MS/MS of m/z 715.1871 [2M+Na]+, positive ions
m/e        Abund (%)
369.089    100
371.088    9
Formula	C17H18N2O4S
Instrument	Bruker timsTOF Pro 2
Collision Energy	20 eV
Ccs	259.2
